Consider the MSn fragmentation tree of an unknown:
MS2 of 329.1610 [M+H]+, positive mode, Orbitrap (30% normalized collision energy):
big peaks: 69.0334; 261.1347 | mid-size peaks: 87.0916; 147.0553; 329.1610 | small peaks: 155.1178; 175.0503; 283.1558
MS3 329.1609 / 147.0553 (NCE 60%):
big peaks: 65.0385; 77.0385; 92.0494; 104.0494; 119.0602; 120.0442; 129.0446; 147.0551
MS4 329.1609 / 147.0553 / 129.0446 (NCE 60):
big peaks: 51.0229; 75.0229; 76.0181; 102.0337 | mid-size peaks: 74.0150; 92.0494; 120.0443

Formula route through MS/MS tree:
C17H21N4O3+, minus C9H14N2O2 gives C8H7N2O+, minus H2O gives C8H5N2+
{"formula": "C17H20N4O3", "smiles": "O=C1CC(C(=O)N2CCN(C(=O)C3CC3)CC2)c2cccnc2N1"}
